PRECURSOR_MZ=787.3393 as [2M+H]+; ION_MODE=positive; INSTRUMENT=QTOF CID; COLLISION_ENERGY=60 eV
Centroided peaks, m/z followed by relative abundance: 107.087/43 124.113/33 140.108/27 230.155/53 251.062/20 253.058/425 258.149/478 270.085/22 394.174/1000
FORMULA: C20H22F3N3O2
PRECURSOR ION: C40H45F6N6O4+
SMILES: FC(F)(F)c1ccn(Cc2ccc(C(=O)N3CCC4(CO)CCCC34)cc2)n1
